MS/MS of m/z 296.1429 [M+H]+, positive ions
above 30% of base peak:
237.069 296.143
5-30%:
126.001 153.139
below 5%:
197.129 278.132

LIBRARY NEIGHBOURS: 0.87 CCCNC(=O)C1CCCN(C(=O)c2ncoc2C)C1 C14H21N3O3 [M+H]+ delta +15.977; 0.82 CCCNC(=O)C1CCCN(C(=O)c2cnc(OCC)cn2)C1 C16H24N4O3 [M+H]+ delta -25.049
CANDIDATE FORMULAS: C14H21N3O2S (+0.6 ppm), C12H23FNO4P (+2.5 ppm), C11H19F2N3O4 (+4.3 ppm), C11H19F6NO (-4.9 ppm); 11 CHNOPSFCl formulas within 5 ppm
FORMULA: C14H21N3O2S
SMILES: CCCNC(=O)C1CCCN(C(=O)c2csnc2C)C1
INSTRUMENT: Orbitrap ID-X
COLLISION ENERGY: NCE 15
